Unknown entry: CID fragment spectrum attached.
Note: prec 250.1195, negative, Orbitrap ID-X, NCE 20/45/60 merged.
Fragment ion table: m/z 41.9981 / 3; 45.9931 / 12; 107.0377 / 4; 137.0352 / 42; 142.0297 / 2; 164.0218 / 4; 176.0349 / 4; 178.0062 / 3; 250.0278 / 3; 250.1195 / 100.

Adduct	[M-H]-
Neutral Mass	251.1270
Diagnostic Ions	41.9981 = cyanate
Formula	C12H17N3O3
Smiles	CC(C)CC(N)C(=O)Nc1ccc([N+](=O)[O-])cc1
